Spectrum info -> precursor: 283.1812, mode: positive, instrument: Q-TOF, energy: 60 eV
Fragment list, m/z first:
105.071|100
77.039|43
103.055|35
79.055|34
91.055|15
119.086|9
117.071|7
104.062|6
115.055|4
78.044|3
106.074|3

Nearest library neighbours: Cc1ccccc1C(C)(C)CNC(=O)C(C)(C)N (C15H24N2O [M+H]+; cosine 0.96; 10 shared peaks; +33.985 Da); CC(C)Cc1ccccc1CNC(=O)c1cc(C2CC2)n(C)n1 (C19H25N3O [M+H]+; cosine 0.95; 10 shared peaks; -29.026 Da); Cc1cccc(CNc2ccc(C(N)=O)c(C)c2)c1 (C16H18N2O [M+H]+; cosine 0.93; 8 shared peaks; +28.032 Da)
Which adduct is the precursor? [M+H]+
MolecularFormula: C18H22N2O
What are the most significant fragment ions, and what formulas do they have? 105.071 C8H9+; 103.055 C8H7+; 77.039 C6H5+
Groups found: urea, benzene ring
Canonical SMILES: Cc1ccc(CNC(=O)NCCc2ccccc2C)cc1
Library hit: 1-[2-(2-methylphenyl)ethyl]-3-[(4-methylphenyl)methyl]urea
